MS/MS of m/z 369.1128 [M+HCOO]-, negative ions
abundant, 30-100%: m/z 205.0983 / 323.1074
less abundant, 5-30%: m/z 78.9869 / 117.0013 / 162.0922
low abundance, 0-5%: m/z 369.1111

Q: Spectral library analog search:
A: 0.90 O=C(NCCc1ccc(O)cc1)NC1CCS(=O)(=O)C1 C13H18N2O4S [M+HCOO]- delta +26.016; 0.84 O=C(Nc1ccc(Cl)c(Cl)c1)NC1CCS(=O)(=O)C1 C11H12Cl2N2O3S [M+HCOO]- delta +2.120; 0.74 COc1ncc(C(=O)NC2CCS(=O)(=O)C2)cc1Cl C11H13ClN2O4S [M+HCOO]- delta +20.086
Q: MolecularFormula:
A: C15H20N2O4S
Q: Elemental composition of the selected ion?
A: C16H21N2O6S-
Q: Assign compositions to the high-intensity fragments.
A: 323.1074 C15H19N2O4S-, 205.0983 C11H13N2O2-, 162.0922 C10H12NO-
Q: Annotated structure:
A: C=CCOc1ccccc1CNC(=O)NC1CCS(=O)(=O)C1
Q: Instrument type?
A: Bruker timsTOF Pro 2
Q: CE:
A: 20 eV
Q: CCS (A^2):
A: 187.7
